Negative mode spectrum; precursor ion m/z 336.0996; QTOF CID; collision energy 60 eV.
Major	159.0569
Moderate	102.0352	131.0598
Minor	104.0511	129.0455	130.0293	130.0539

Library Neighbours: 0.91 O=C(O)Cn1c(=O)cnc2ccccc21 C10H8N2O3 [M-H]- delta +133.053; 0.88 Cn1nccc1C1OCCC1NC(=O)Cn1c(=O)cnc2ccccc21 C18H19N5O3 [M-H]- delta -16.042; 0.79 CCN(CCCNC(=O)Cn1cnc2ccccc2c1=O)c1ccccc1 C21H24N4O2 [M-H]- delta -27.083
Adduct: [M-H]-
Neutral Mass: 337.1063
Candidate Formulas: C18H21ClFNS (+0.4 ppm), C18H15N3O4 (+1.8 ppm), C14H22F2NO2PS (-2.4 ppm), C9H22Cl2FN5O3 (-4.4 ppm); 69 CHNOPSFCl formulas within 10 ppm
Formula: C18H15N3O4
Precursor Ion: C18H14N3O4-
Fragments: 159.0569 C9H7N2O-; 131.0598 C8H7N2-; 102.0352 C7H4N-
Smiles: O=C(Cc1n[nH]c(=O)c2ccccc12)Nc1ccc2c(c1)OCCO2
Name: N-(2,3-dihydro-1,4-benzodioxin-6-yl)-2-(4-oxo-3,4-dihydrophthalazin-1-yl)acetamide
